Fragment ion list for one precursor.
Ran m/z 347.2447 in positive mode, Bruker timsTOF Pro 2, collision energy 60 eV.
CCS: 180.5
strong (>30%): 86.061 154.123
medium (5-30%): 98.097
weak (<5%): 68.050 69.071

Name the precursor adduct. [M+H]+
Proposed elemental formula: C19H30N4O2
Compound: 4-cyclopentyl-3-{4-[(1H-pyrazol-1-yl)methyl]piperidine-1-carbonyl}morpholine
What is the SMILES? O=C(C1COCCN1C1CCCC1)N1CCC(Cn2cccn2)CC1
